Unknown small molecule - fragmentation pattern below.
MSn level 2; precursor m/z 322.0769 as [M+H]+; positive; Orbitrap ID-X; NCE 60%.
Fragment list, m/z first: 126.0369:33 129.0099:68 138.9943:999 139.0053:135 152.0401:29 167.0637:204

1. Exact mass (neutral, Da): 321.0703
2. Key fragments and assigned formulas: 167.0637 C8H11N2S+, 138.9943 C7H4ClO+, 126.0369 C6H8NS+
3. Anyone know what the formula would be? C15H16ClN3OS
4. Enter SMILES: Cc1nnc(C2CCCN(C(=O)c3ccc(Cl)cc3)C2)s1
